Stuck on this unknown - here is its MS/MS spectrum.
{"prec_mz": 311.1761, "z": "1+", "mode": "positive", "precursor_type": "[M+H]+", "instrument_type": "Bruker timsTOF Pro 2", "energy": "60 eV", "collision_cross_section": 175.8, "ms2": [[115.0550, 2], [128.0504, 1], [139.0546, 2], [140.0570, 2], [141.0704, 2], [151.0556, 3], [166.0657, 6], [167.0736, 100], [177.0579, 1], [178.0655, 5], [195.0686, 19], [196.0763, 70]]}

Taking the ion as [M+H]+, the neutral mass is 311.1761 - 1.0073 = 310.1688 Da.
Only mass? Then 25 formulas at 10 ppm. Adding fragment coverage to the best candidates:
C10H24FN6O2P +1.9 ppm, 39%
C19H22N2O2 +2.2 ppm, 97%
C9H20F2N8O2 +3.5 ppm, 39%
C12H19FN8O +7.2 ppm, 96%
C14H20F2N6 -9.4 ppm, 49%
Coverage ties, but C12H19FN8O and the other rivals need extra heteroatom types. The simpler C19H22N2O2 is right (+2.2 ppm; RDBE 10).
Formulas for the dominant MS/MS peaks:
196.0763 C13H10NO+, loss of C6H13NO
195.0686 C13H9NO+, loss of C6H14NO
178.0655 C13H8N+, loss of C6H15NO2
167.0736 C12H9N+, loss of C7H14NO2
166.0657 C12H8N+, loss of C7H15NO2
151.0556 C12H7+, loss of C7H16N2O2
Bond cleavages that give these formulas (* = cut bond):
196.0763 *C(=O)c1ccccc1Nc1ccccc1
195.0686 *C(=O)c1ccccc1Nc1ccccc1
167.0736 *c1ccccc1Nc1ccccc1
166.0657 *c1ccccc1Nc1ccccc1
These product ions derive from O=C(NCCC1CCCO1)c1ccccc1Nc1ccccc1, molecular formula C19H22N2O2.
